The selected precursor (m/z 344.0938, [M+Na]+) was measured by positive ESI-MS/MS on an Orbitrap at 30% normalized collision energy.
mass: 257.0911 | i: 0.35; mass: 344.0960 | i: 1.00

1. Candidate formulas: C9H16F5N5S (-0.2 ppm), C17H15N5S (-0.7 ppm), C8H21ClFN5O3S (+2.5 ppm), C16H19NO4S (+3.4 ppm), C8H15F4N5O4 (-4.5 ppm); 24 CHNOPSFCl formulas within 5 ppm
2. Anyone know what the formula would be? C17H15N5S
3. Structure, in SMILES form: CCC(c1ccccc1)c1nn2c(-c3ccccn3)nnc2s1
